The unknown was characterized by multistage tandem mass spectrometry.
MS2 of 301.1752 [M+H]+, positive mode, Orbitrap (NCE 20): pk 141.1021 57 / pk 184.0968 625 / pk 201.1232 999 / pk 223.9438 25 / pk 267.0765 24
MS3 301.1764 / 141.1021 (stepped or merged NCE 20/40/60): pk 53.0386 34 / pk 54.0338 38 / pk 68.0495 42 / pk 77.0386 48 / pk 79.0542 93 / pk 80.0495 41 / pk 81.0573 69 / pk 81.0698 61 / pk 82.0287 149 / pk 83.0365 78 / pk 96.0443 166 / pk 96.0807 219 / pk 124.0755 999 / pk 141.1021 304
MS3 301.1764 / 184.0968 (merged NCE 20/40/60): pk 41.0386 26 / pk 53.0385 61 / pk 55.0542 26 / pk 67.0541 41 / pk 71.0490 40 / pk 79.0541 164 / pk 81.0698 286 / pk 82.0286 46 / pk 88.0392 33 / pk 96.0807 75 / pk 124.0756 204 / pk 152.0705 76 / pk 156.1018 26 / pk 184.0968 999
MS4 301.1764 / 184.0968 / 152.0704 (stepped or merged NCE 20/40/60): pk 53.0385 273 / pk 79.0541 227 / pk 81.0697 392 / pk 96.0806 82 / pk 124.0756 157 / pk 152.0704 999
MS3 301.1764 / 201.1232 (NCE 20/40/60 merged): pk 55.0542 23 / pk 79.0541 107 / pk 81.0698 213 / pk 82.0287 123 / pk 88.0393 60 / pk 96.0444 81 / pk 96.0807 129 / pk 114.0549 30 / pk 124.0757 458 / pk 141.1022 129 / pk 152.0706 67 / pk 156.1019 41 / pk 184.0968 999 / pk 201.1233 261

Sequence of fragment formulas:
C14H25N2O5+, minus C7H12O4 gives C7H13N2O+
C14H25N2O5+, minus C5H11NO2 gives C9H14NO3+, minus CH4O gives C8H10NO2+
C14H25N2O5+, minus C5H8O2 gives C9H17N2O3+
formula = C14H24N2O5
smiles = COC(=O)C(CC1CCCNC1=O)NC(=O)OC(C)(C)C
